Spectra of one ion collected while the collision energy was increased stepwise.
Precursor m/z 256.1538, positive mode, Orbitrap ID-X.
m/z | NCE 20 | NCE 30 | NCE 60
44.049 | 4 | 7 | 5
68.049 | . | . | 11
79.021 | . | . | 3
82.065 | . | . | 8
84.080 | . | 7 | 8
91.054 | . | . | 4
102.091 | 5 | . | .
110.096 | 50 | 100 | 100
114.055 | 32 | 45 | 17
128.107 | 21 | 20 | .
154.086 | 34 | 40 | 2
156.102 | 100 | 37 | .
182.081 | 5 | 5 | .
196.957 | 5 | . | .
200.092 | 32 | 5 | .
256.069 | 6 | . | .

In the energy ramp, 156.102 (C8H14NO2+) starts as the base peak and 110.096 (C7H12N+) ends as it.
1. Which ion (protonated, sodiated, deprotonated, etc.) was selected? [M+H]+
2. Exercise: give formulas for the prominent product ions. 200.092 C9H14NO4+, 156.102 C8H14NO2+, 154.086 C8H12NO2+, 128.107 C7H14NO+, 114.055 C5H8NO2+, 110.096 C7H12N+, 68.049 C4H6N+
3. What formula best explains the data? C13H21NO4
4. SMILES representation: C=CCC1(C(=O)O)CCCN1C(=O)OC(C)(C)C
